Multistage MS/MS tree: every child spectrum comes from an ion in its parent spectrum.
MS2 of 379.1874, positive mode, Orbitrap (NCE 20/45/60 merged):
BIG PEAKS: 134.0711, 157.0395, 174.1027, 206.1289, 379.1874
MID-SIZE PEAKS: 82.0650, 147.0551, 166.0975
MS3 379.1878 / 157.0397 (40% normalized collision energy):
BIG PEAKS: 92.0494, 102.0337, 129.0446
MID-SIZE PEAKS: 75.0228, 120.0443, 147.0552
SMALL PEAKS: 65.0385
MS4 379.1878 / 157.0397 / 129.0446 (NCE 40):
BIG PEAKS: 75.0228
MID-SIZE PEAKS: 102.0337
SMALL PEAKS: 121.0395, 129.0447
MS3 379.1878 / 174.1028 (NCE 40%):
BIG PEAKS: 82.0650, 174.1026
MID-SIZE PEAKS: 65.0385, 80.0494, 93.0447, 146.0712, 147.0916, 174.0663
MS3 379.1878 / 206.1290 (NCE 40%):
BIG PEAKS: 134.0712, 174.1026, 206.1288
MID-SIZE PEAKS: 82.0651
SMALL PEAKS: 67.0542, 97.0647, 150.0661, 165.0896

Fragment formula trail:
C20H23N6O2+, minus C11H18N4O gives C9H5N2O+, minus CO gives C8H5N2+
C20H23N6O2+, minus C10H11N3O2 gives C10H12N3+
C20H23N6O2+, minus C9H7N3O gives C11H16N3O+
ADDUCT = [M+H]+
FORMULA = C20H22N6O2
SMILES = c1c(C(=O)NCC2CC(OC)CN2c2cc(C)ncn2)cnc2cnccc12
NAME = N-{[(2S,4S)-4-methoxy-1-(6-methylpyrimidin-4-yl)pyrrolidin-2-yl]methyl}-1,7-naphthyridine-3-carboxamide
